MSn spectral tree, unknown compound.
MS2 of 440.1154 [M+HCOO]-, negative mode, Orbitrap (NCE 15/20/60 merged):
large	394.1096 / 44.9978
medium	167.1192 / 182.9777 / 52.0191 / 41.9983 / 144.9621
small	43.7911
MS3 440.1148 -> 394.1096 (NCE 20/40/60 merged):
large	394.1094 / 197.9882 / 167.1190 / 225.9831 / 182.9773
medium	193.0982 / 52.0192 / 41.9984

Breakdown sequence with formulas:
C20H24Cl2N3O4- -(CH2O2)-> C19H22Cl2N3O2-
- Top-ranked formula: C19H23Cl2N3O2
- Assigned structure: N1(C(=O)NC2CCc3c2ccc(Cl)c3Cl)CCCCC1C1CNC(=O)C1
